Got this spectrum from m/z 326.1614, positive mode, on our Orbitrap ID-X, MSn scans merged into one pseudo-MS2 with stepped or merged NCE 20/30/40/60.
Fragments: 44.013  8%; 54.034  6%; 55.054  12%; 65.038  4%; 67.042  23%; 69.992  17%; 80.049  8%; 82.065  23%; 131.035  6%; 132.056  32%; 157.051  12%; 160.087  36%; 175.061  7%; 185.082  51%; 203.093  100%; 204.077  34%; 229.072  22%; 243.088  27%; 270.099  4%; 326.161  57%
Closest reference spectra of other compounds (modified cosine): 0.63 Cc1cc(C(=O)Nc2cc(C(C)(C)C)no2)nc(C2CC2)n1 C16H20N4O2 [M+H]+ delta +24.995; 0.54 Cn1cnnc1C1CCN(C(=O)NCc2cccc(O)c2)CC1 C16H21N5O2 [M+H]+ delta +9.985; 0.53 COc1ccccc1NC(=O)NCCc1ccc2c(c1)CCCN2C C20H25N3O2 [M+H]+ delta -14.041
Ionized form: [M+H]+
Computed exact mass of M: 325.1539
Neutral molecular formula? C17H19N5O2
Assign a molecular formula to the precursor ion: C17H20N5O2+
Which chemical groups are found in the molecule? amide, imidazole
Elucidated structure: CC(C)(C)c1cc(NC(=O)c2ccc3nc(C4CC4)cn3n2)on1
Structure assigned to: N-(3-tert-butyl-1,2-oxazol-5-yl)-2-cyclopropylimidazo[1,2-b]pyridazine-6-carboxamide
